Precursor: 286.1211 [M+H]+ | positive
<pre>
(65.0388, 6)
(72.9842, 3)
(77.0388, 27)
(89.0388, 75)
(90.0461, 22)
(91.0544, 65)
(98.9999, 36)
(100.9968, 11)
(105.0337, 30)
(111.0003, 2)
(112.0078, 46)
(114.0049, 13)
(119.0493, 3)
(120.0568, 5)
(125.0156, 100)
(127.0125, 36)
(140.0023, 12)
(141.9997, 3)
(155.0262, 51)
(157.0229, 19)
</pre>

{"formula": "C14H20ClNO3", "fragments": "155.0262 C8H8ClO+, 125.0156 C7H6Cl+, 112.0078 C6H5Cl+, 105.0337 C7H5O+, 98.9999 C5H4Cl+, 91.0544 C7H7+, 89.0388 C7H5+, 77.0388 C6H5+", "groups": "alcohol, methoxy, tertiary amine, benzene ring, pyrrolidine, aryl chloride", "smiles": "COc1ccc(Cl)c(CN2CC(OC)CC2CO)c1", "instrument": "Bruker timsTOF Pro 2", "collision_energy": "60 eV", "ccs": "160.9"}
